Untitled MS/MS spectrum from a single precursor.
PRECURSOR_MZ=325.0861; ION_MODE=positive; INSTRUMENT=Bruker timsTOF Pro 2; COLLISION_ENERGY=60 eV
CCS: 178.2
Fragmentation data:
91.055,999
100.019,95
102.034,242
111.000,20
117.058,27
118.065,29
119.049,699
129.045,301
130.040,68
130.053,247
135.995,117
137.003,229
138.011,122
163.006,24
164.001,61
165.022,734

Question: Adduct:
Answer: [M+H]+
Question: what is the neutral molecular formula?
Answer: C17H13ClN4O
Question: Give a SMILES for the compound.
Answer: Cc1ccccc1-c1nnc(CNc2ccc(Cl)c(C#N)c2)o1
